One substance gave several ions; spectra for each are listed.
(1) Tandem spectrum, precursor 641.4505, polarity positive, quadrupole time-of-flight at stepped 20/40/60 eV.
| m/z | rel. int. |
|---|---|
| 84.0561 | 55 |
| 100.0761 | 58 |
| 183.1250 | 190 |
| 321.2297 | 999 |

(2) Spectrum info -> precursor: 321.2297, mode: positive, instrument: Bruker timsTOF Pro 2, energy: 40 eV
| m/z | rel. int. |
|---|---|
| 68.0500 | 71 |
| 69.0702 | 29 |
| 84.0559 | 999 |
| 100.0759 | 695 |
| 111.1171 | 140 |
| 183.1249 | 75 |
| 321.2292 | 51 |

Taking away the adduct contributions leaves 320.2216 from 641.4505 as [2M+H]+; 320.2224 from 321.2297 as [M+H]+.
Suggest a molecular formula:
C17H28N4O2
Write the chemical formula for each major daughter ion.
from the [M+H]+ precursor, 183.1249 C8H15N4O+; 111.1171 C8H15+; 100.0759 C5H10NO+; 84.0559 C3H6N3+; 68.0500 C4H6N+
SMILES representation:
COC1CC(c2nncn2C)N(C(=O)C2CCC(C)(C)CC2)C1
Any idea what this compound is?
3-[(2S,4R)-1-(4,4-dimethylcyclohexanecarbonyl)-4-methoxypyrrolidin-2-yl]-4-methyl-4H-1,2,4-triazole
